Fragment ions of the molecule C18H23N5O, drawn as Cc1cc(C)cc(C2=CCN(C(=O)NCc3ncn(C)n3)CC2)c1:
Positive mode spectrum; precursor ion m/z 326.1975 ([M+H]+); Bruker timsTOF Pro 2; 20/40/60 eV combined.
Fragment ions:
DOMINANT, 30-100%:
171.117 96.056 139.062 156.094 141.071 113.083 188.144
INTERMEDIATE, 5-30%:
142.078 143.086 159.117 155.086 214.124 128.063 326.198 168.089
